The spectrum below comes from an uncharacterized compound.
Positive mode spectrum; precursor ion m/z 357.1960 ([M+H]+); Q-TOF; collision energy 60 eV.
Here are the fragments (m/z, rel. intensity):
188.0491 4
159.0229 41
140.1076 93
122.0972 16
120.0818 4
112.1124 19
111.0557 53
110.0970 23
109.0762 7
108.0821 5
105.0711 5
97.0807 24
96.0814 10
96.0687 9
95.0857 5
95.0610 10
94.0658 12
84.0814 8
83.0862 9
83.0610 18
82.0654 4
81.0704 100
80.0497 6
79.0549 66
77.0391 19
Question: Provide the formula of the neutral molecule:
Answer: C16H28N4O3S
Question: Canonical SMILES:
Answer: Cc1cnn(C)c1S(=O)(=O)N1CC2(CCCC2)OCC1CN(C)C
